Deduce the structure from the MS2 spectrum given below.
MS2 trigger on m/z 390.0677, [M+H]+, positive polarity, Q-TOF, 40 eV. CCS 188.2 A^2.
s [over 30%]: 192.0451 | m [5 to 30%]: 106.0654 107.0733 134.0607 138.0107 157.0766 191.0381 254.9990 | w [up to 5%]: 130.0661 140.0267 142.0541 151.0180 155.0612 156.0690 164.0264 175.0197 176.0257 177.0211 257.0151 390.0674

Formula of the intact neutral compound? C18H16ClN3O3S
Please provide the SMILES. Cc1c(S(=O)(=O)Nc2ccc3c(c2)COC3)cnn1-c1ccccc1Cl
